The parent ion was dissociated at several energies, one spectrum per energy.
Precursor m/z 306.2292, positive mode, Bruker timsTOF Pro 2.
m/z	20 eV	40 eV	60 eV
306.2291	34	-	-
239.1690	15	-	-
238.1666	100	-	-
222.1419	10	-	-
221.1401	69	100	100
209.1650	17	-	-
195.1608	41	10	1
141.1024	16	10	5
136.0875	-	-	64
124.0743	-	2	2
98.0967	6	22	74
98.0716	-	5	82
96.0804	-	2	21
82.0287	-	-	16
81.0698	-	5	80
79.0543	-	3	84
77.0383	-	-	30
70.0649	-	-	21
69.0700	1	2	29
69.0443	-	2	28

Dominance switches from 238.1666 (C11H20N5O+) to 221.1401 (C11H17N4O+) across the collision energy range.
{"adduct": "[M+H]+", "fragments": "238.1666 C11H20N5O+; 221.1401 C11H17N4O+; 209.1650 C12H21N2O+; 195.1608 C10H19N4+; 141.1024 C7H13N2O+; 136.0875 C7H10N3+; 98.0967 C6H12N+; 98.0716 C4H8N3+", "formula": "C16H27N5O", "name": "3-[(3,5-dimethyl-1H-1,2,4-triazol-1-yl)methyl]-N-(3-methylbut-2-en-1-yl)piperidine-1-carboxamide", "smiles": "CC(C)=CCNC(=O)N1CCCC(Cn2nc(C)nc2C)C1"}
